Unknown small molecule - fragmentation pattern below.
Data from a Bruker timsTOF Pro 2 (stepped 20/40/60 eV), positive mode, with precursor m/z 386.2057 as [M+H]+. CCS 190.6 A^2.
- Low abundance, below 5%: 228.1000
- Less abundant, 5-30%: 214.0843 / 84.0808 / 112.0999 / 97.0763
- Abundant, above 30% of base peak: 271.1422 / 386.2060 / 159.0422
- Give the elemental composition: C19H26F3N3O2
- Candidate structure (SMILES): C1CN(Cc2cccc(C(F)(F)F)c2)CCN1C(C)C(=O)N1CCOCC1
- So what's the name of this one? 1-(morpholin-4-yl)-2-(4-{[3-(trifluoromethyl)phenyl]methyl}piperazin-1-yl)propan-1-one
